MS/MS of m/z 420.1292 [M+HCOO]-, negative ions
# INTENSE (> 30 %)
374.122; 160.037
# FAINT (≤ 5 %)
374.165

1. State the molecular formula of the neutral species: C18H16F3N5O
2. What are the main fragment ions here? 374.122 C18H15F3N5O-
3. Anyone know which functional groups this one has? urea; benzene ring; pyridine; pyrazole; trifluoromethyl
4. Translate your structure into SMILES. Cn1nc(-c2cccnc2)cc1CNC(=O)Nc1ccc(C(F)(F)F)cc1
5. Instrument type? Orbitrap ID-X
6. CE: NCE 20
